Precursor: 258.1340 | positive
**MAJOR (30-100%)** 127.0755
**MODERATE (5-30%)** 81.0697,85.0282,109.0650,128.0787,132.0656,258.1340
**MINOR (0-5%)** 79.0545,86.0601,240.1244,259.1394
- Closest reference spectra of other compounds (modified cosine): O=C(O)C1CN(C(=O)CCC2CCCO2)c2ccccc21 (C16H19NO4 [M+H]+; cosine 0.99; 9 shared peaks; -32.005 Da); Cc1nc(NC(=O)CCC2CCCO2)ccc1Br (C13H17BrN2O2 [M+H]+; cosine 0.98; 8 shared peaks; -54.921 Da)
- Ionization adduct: [M+H]+
- Which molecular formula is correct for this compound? C12H19NO5
- For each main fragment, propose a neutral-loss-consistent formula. 132.0656 C5H10NO3+; 127.0755 C7H11O2+; 109.0650 C7H9O+; 86.0601 C4H8NO+; 85.0282 C4H5O2+; 81.0697 C6H9+
- Please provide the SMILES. O=C(O)C1COCCN1C(=O)CCC1CCCO1
- Instrument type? Bruker timsTOF Pro 2
- CE: 20 eV
- Collision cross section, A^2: 155.9
